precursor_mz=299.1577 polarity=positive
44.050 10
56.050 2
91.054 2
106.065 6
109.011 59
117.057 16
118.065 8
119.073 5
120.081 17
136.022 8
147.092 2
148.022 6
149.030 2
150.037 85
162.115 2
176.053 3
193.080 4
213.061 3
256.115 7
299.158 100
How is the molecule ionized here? [M+H]+. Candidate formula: C18H22N2S. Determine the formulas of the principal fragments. 150.037 C8H8NS+, 120.081 C8H10N+, 117.057 C8H7N+, 109.011 C6H5S+, 44.050 C2H6N+. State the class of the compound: Organoheterocyclic compounds > Diazinanes > Piperazines. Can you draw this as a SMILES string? N1CCN(c2ccccc2Sc2ccc(C)cc2C)CC1. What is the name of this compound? Vortioxetine. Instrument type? Orbitrap ID-X. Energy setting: merged NCE 20/45/60.
